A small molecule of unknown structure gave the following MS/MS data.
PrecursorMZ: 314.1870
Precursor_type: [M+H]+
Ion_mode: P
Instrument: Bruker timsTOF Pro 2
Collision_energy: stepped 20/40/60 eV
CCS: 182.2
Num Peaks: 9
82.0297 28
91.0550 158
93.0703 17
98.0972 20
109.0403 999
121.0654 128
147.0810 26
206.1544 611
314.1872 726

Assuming [M+H]+, what neutral mass results? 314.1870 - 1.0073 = 313.1797 Da.
Taking C18H23N3O2 from the 25 candidates at 10 ppm (+2.2 ppm error, RDBE 9).
The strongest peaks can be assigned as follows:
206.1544 C13H20NO+, loss of C5H4N2O
121.0654 C8H9O+, loss of C10H15N3O
109.0403 C5H5N2O+, loss of C13H19NO
91.0550 C7H7+, loss of C11H17N3O2; benzyl/tropylium
Hit: 4-[(2-methoxyphenyl)methyl]-1-(5-methyl-1H-pyrazole-4-carbonyl)piperidine, C18H23N3O2, COc1ccccc1CC1CCN(C(=O)c2cn[nH]c2C)CC1
